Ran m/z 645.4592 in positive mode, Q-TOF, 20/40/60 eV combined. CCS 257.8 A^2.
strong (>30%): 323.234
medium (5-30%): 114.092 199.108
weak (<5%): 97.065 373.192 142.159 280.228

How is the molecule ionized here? [2M+H]+. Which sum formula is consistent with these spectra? C18H30N2O3. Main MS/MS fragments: 323.234 C18H31N2O3+, 199.108 C9H15N2O3+, 114.092 C6H12NO+. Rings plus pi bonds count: 5. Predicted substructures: imide, urea. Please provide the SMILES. CC1CCCC(CN2C(=O)CC(C3CCOCC3)NC2=O)C1C.
